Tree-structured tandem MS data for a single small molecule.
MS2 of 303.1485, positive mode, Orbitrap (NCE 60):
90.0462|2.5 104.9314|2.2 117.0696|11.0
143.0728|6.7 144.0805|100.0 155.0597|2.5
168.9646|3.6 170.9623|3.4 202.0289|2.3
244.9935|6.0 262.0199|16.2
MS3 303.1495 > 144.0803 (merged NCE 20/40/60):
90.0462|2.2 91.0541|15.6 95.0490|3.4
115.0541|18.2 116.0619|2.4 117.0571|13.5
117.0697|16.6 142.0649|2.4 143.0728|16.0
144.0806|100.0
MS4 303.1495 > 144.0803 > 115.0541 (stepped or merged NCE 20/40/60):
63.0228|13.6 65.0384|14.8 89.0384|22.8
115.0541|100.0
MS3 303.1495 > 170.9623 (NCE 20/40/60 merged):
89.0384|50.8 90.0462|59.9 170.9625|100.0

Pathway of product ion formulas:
C20H19N2O+ -(C10H9NO)-> C10H10N+ -(CH3N)-> C9H7+
Precursor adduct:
[M+H-H2O]+
Suggest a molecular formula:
C20H20N2O2
Any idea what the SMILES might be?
[nH]1cc(CCNC(=O)CCC(=O)c2ccccc2)c2ccccc12
